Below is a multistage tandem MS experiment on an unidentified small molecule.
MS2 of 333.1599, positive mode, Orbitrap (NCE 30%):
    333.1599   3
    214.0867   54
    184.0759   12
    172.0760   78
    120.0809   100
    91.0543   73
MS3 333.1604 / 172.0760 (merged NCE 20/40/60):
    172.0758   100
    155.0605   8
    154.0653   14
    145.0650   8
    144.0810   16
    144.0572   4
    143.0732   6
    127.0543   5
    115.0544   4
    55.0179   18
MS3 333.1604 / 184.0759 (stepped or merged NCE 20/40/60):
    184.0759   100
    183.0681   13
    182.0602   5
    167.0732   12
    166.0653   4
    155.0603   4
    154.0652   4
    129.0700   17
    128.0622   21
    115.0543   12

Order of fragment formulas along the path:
C21H21N2O2+, minus C10H11NO gives C11H10NO+
C21H21N2O2+, minus C9H11NO gives C12H10NO+
Which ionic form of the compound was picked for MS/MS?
[M+H]+
Based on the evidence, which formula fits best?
C21H20N2O2
Class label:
Organoheterocyclic compounds > Benzoxazines
Structural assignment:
CC(=O)Nc1cccc2ccc3c(c12)CN(Cc1ccccc1)CO3
